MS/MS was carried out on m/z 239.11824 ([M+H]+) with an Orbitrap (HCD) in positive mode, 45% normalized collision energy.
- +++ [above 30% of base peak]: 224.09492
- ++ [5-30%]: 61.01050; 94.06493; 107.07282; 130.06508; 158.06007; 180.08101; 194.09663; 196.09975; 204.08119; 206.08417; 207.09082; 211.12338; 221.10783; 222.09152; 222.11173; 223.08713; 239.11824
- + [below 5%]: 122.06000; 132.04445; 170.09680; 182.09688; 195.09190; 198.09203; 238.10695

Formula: C15H14N2O
Precursor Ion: C15H15N2O+
Fragments: 224.09492 C14H12N2O+, 223.08713 C14H11N2O+, 196.09975 C13H12N2+
Neutral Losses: CH3 (a methyl radical) to 224.09492
Class: Indoles and derivatives / Indolines
Name: Semaxanib
Smiles: Cc1cc(C)c(C=C2C(=O)Nc3ccccc32)[nH]1
